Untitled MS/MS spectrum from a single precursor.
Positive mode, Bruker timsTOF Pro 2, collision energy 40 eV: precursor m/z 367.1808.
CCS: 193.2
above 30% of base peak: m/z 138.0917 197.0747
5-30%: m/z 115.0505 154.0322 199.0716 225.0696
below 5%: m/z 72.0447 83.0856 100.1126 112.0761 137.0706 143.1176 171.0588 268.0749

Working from [M+H]+: M = 367.1808 - 1.0073 = 366.1735 Da.
Formula: C17H26N4O3S, +2.6 ppm, RDBE 7 (one of 62 candidates at 10 ppm).
Given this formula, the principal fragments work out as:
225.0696 C10H13N2O2S+, loss of C7H14N2O
197.0747 C9H13N2OS+, loss of C8H14N2O2
154.0322 C7H8NOS+, loss of C10H19N3O2
115.0505 C4H7N2O2+, loss of C13H20N2OS
83.0856 C6H11+, loss of C11H16N4O3S
Our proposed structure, C1CCCC(NC(=O)NC(=O)C(C)Sc2nc(O)cc(CCC)n2)C1, matches the formula C17H26N4O3S.
